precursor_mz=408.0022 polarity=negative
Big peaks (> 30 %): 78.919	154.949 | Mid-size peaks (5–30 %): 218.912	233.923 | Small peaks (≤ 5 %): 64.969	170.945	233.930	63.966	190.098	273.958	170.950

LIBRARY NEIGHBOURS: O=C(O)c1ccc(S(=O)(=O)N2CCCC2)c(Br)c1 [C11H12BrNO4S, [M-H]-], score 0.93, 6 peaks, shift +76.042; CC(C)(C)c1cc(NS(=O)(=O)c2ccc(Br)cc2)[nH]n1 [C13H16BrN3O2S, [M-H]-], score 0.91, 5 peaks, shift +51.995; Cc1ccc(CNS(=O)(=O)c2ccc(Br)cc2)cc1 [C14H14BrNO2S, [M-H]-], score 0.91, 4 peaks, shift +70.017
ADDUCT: [M-H]-
FORMULA: C16H16BrN3O3S
PRECURSOR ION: C16H15BrN3O3S-
SMILES: O=C(c1ccccn1)N1CCC(NS(=O)(=O)c2ccc(Br)cc2)C1
INSTRUMENT: Bruker timsTOF Pro 2
COLLISION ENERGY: 60 eV
CCS: 184.3
